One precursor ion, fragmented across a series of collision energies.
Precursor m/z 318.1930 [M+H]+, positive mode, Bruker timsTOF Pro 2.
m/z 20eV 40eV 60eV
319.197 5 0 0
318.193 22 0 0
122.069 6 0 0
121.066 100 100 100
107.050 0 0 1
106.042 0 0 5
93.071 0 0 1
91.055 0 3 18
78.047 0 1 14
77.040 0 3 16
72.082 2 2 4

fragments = 121.066 C8H9O+, 91.055 C7H7+, 78.047 C6H6+, 77.040 C6H5+
formula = C16H23N5O2
smiles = COc1ccc(CNC(=O)Nc2ccn(CCN(C)C)n2)cc1
